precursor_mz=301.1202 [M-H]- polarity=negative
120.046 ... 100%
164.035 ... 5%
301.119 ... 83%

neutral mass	302.1267
formula	C16H18N2O4
precursor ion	C16H17N2O4-
fragments	164.035 C8H6NO3-, 120.046 C7H6NO-
groups	carboxylic acid; amide; benzene ring
smiles	CCc1noc(CC)c1CNC(=O)c1cccc(C(=O)O)c1
name	3-{[(3,5-diethyl-1,2-oxazol-4-yl)methyl]carbamoyl}benzoic acid
instrument	Bruker timsTOF Pro 2
collision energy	20 eV
